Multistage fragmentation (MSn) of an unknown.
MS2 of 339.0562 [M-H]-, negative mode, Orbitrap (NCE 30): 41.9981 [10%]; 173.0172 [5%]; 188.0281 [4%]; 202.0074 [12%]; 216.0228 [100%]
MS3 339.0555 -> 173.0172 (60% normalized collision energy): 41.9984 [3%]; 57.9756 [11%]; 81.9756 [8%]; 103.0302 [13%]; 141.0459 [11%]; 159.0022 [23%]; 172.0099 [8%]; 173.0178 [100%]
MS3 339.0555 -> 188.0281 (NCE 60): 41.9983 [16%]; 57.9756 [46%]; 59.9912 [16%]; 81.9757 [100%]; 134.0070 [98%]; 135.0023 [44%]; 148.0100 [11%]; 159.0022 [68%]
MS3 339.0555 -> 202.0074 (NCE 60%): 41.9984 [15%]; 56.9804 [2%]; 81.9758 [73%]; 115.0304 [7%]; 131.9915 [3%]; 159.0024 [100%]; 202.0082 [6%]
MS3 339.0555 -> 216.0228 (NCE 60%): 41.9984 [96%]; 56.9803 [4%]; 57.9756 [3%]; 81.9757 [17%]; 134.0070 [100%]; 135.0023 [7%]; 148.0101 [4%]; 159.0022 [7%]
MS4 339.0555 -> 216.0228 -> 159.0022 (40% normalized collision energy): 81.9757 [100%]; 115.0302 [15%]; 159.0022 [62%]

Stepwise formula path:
C16H11N4O3S- -(C7H5NO3)-> C9H6N3S-
C16H11N4O3S- -(C7H7NO2)-> C9H4N3OS-
C16H11N4O3S- -(C6H5NO2)-> C10H6N3OS- -(C2H3NO)-> C8H3N2S-
Formula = C16H12N4O3S
Smiles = O=C(Cn1cnc2c(sc3ncccc32)c1=O)NCc1ccco1
